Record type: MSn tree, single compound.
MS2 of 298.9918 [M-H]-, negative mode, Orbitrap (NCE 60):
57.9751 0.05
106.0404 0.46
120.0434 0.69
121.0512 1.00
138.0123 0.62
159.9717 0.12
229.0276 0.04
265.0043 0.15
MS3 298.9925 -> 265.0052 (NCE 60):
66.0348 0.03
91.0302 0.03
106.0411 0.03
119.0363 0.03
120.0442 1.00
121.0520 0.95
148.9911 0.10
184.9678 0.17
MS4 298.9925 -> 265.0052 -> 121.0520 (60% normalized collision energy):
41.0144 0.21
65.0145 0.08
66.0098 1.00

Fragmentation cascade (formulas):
C11H9Cl2N4S- -(H2S)-> C11H7Cl2N4- -(C6H2Cl2)-> C5H5N4-
formula	C11H10Cl2N4S
smiles	Cc1cc2n(n1)SC(Nc1cc(Cl)ccc1Cl)N2
